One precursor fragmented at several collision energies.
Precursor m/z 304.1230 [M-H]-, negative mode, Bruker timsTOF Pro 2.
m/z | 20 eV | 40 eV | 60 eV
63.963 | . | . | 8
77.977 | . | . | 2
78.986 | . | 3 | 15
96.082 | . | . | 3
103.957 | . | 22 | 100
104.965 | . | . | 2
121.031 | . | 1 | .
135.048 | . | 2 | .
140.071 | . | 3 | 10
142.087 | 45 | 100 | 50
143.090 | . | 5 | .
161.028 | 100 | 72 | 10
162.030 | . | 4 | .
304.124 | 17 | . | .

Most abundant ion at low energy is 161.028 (C6H9O3S-); at high energy it is 103.957 (C2O3S-).
{"fragments": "161.028 C6H9O3S-; 142.087 C7H12NO2-; 140.071 C7H10NO2-; 103.957 C2O3S-; 78.986 CH3O2S-", "formula": "C13H23NO5S", "smiles": "C1CC(CC(=O)O)CCN1C(=O)CS(=O)(=O)C(C)(C)C"}
